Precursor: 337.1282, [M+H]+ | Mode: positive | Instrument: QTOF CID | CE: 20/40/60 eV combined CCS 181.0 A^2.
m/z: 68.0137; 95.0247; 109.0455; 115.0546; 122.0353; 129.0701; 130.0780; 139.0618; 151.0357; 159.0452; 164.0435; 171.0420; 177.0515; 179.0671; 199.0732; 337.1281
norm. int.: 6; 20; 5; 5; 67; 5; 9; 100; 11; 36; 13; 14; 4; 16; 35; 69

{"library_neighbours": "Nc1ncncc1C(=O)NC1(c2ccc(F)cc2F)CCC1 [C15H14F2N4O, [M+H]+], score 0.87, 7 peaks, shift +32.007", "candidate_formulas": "C16H15F3N4O (+3.4 ppm), C14H12N10O (+4.1 ppm), C17H21ClN2O3 (-9.4 ppm); 68 CHNOPSFCl formulas within 10 ppm", "formula": "C16H15F3N4O", "fragments": "199.0732 C11H10F3+; 179.0671 C11H9F2+; 177.0515 C11H7F2+; 171.0420 C9H6F3+; 151.0357 C9H5F2+; 139.0618 C5H7N4O+; 129.0701 C10H9+; 122.0353 C5H4N3O+", "smiles": "Nc1ncncc1C(=O)NC1(c2cccc(C(F)(F)F)c2)CCC1"}
